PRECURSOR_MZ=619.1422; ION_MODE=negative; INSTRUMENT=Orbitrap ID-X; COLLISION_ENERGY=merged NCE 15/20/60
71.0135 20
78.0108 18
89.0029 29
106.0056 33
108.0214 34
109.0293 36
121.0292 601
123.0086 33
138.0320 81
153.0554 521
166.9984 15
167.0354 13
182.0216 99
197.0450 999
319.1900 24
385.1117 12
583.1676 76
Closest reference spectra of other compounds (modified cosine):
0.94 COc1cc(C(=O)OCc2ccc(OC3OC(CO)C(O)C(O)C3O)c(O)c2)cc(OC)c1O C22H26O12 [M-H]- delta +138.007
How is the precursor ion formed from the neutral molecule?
[M+Cl]-
Formula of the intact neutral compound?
C26H32O15
What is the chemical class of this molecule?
Tannins / Hydrolyzable tannins
So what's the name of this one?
Seguinoside F
Write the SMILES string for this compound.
COc1cc(C(=O)OCC2(O)COC(OC3C(Oc4ccc(O)cc4)OC(CO)C(O)C3O)C2O)cc(OC)c1O
